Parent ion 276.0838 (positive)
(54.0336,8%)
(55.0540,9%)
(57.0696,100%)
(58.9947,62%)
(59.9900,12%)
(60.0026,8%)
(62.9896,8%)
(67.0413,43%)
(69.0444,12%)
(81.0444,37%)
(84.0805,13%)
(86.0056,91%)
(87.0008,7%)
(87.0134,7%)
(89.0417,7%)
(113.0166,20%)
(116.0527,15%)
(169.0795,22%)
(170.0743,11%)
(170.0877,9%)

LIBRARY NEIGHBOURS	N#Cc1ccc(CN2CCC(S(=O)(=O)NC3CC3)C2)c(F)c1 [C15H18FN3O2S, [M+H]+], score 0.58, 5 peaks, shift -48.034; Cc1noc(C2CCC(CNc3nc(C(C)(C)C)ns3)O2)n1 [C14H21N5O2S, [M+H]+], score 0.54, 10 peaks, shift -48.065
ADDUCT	[M+H]+
NEUTRAL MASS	275.0762
CANDIDATE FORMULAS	C10H17N3O2S2 (+1.1 ppm), C15H11F2NO2 (+2.7 ppm), C8H19FNO4PS (+3.2 ppm); 16 CHNOPSFCl formulas within 5 ppm
FORMULA	C10H17N3O2S2
FRAGMENTS	170.0743 C7H12N3S+; 169.0795 C8H13N2S+; 86.0056 C3H4NS+; 60.0026 C2H4S+; 58.9947 C2H3S+; 57.0696 C4H9+; 55.0540 C4H7+; 54.0336 C3H4N+
NAME	3-tert-butyl-5-(3-methanesulfonylazetidin-1-yl)-1,2,4-thiadiazole
SMILES	CC(C)(C)c1nsc(N2CC(S(C)(=O)=O)C2)n1
INSTRUMENT	Orbitrap ID-X
COLLISION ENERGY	NCE 60%
